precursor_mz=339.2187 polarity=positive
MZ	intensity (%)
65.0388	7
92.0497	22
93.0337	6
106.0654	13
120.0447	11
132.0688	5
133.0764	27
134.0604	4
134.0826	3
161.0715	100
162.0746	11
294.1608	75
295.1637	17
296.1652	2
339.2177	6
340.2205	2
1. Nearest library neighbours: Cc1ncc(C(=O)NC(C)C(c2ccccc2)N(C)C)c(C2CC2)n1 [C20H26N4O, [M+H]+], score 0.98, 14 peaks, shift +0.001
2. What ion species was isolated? [M+NH4]+
3. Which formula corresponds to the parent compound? C17H24FN3O2
4. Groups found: tertiary amine, urea, benzene ring, aryl fluoride
5. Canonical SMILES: CN1CCCN(C(=O)NC2CCCOc3ccc(F)cc32)CC1
6. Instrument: Bruker timsTOF Pro 2
7. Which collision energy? stepped 20/40/60 eV
8. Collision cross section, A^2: 185.6
